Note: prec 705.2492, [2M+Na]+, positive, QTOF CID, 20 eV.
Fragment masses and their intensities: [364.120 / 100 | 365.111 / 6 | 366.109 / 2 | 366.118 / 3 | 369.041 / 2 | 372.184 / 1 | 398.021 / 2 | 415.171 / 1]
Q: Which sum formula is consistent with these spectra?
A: C17H19N5OS
Q: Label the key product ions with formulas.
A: 364.120 C17H19N5NaOS+
